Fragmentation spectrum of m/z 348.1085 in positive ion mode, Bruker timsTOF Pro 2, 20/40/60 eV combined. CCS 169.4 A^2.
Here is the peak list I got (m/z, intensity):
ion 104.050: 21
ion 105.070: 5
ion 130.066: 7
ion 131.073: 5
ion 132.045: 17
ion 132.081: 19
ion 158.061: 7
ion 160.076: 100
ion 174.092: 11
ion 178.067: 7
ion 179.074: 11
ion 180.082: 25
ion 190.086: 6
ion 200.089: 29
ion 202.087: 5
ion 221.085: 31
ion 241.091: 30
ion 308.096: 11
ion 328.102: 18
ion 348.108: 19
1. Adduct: [M+H]+
2. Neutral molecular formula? C15H19F2NO4S
3. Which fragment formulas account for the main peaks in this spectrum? 328.102 C15H19FNO4S+, 308.096 C15H18NO4S+, 200.089 C10H12F2NO+, 190.086 C11H12NO2+, 180.082 C10H11FNO+, 174.092 C11H12NO+, 132.081 C9H10N+, 130.066 C9H8N+
4. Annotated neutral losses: FH (hydrogen fluoride) to 328.102
5. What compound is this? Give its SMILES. CC(C)S(=O)(=O)CC(=O)N1CCCc2cccc(OC(F)F)c21
